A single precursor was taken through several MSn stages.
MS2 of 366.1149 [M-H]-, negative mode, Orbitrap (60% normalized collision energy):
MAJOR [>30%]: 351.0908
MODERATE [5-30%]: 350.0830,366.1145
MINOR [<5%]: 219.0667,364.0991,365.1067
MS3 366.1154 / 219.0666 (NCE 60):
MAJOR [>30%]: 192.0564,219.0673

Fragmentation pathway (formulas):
C22H13FN5-, minus C9H6FN gives C13H7N4-
{"formula": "C22H14FN5", "smiles": "Cc1[nH]c2ccc(F)cc2c1-c1nc2c3cccnc3c3ncccc3c2[nH]1"}
